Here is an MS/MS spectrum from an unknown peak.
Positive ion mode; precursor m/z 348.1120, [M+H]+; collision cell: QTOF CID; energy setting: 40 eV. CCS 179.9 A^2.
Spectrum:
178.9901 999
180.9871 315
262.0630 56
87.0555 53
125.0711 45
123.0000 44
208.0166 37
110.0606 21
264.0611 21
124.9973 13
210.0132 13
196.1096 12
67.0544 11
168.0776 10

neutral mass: 347.1037
formula: C17H18ClN3O3
groups: amide, urea, benzene ring, piperidine, furan, aryl chloride
smiles: O=C(c1cc2cc(Cl)ccc2o1)N1CCC(N2CCNC2=O)CC1
